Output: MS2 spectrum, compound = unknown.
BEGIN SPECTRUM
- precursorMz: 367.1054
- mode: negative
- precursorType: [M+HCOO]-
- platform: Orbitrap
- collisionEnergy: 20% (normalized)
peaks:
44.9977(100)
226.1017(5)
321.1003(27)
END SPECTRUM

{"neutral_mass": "322.1075", "precursor_ion": "C13H18F3N4O3S-", "fragments": "321.1003 C12H16F3N4OS-", "neutral_losses": "CH2O2 (formic acid from the adduct) to 321.1003", "formula": "C12H17F3N4OS", "rdbe": "5", "groups": "amide; piperidine; trifluoromethyl", "smiles": "CCCNC(=O)C1CCCN(c2nc(C(F)(F)F)ns2)C1"}
